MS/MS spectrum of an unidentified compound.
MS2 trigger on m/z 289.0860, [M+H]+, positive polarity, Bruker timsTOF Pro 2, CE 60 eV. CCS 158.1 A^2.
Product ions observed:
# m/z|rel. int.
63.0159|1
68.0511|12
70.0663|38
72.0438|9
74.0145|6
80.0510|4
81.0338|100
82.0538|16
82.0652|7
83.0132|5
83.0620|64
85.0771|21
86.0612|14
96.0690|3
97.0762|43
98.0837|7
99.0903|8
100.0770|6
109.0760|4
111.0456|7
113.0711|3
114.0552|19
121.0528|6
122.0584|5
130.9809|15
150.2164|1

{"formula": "C11H16N2O5S", "smiles": "COCC(=O)N1CCN(S(=O)(=O)c2ccco2)CC1"}
